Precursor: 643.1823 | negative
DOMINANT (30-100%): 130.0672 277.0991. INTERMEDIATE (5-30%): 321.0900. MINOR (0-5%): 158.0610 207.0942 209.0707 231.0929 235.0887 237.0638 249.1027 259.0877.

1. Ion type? [2M-H]-
2. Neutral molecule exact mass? 322.0954
3. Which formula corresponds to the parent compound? C18H14N2O4
4. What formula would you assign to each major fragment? 321.0900 C18H13N2O4-; 277.0991 C17H13N2O2-; 259.0877 C17H11N2O-
5. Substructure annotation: carboxylic acid, amide, aniline nitrogen, benzene ring, furan
6. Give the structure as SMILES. O=C(O)c1coc(C(=O)Nc2ccccc2Nc2ccccc2)c1
7. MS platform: Bruker timsTOF Pro 2
8. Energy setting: 40 eV
9. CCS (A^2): 251.2
